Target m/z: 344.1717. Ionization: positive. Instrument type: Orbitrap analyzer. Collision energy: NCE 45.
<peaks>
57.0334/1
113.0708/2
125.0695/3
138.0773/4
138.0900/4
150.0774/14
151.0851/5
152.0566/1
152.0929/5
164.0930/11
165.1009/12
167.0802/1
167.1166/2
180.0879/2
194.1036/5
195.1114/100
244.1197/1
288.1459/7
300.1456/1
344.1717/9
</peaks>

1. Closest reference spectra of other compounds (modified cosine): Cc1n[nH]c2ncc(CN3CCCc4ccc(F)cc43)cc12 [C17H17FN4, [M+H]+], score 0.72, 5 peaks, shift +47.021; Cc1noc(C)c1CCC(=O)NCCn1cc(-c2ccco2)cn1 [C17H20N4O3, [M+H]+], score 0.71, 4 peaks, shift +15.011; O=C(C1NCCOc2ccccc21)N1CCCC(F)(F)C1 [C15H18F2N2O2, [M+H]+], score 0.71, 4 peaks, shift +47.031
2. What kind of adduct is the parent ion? [M+H]+
3. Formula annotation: C17H21N5O3
4. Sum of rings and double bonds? 10
5. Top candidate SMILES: CCC(=O)c1ccc(OCc2nc(N)nc(N3CCOCC3)n2)cc1
